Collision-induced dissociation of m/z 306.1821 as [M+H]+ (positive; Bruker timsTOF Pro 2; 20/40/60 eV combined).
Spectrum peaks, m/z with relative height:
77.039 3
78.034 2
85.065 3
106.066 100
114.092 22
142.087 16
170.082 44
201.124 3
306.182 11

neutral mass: 305.1739
formula: C16H23N3O3
fragments: 170.082 C8H12NO3+; 142.087 C7H12NO2+; 114.092 C6H12NO+; 106.066 C7H8N+; 85.065 C5H9O+
smiles: CN(CCc1ccncc1)C(=O)CN1CCCCC(O)C1=O
name: 2-(3-hydroxy-2-oxoazepan-1-yl)-N-methyl-N-[2-(pyridin-4-yl)ethyl]acetamide
